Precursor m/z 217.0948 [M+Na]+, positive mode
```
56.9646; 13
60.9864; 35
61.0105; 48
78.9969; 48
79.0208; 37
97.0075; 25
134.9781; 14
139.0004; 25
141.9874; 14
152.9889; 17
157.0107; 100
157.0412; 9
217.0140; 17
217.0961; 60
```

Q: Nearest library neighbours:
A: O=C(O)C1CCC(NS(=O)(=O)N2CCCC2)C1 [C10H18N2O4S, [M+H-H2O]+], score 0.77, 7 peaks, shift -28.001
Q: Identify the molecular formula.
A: C10H14N2O2
Q: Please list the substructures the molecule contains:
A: carboxylic acid; pyrazole
Q: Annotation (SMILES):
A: O=C(O)c1ccn(C2CCCCC2)n1
Q: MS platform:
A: Orbitrap ID-X, MSn scans merged into one pseudo-MS2
Q: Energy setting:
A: NCE 20/30/40/60 merged
